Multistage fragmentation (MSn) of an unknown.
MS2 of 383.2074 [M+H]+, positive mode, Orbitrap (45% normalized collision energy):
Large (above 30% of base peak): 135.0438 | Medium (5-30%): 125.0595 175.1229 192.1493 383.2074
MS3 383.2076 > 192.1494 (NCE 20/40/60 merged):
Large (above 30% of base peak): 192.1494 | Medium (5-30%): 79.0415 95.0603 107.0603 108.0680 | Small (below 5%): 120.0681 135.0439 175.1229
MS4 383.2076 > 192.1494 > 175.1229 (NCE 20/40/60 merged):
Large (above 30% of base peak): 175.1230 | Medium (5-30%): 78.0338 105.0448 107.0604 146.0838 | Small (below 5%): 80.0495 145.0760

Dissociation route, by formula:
C21H27N4O3+ -(C10H9NO3)-> C11H18N3+ -(H3N)-> C11H15N2+
Question: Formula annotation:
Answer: C21H26N4O3
Question: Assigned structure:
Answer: COc1cccc(C(=O)NCC(=O)NCC2CCN(c3ccncc3)CC2)c1
